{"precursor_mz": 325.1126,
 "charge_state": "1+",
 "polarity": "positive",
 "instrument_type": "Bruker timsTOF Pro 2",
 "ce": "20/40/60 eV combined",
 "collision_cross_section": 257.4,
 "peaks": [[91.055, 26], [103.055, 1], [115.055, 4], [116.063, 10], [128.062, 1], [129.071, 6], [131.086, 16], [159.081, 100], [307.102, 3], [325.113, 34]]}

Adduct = [M+H]+
Formula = C17H16N4OS
Name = N-{5-cyano-2H,3H-imidazo[2,1-b][1,3]thiazol-6-yl}-5,6,7,8-tetrahydronaphthalene-2-carboxamide
Smiles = N#Cc1c(NC(=O)c2ccc3c(c2)CCCC3)nc2n1CCS2
